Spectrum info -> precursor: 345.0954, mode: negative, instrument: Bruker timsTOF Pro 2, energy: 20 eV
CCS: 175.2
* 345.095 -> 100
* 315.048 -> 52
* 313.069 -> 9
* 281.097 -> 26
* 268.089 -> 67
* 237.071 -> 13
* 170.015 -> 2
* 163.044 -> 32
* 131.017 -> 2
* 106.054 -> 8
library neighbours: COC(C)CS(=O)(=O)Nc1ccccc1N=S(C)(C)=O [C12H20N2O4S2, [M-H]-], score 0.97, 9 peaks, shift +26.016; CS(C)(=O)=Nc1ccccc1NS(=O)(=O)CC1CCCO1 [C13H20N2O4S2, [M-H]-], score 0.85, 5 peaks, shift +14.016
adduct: [M-H]-
neutral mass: 346.1021
candidate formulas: C10H19FN2O10 (+0.9 ppm), C14H22N2O4S2 (+1.7 ppm), C10H22N2O9S (-5.6 ppm), C12H13F3N6O3 (+7.4 ppm); 94 CHNOPSFCl formulas within 10 ppm
formula: C14H22N2O4S2
neutral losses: CH4O (methanol) to 313.069
groups: methoxy; aniline nitrogen; sulfonamide; benzene ring
smiles: COC(CS(=O)(=O)Nc1ccccc1N=S(C)(C)=O)C1CC1
name: 2-cyclopropyl-N-(2-{[dimethyl(oxo)-lambda6-sulfanylidene]amino}phenyl)-2-methoxyethane-1-sulfonamide
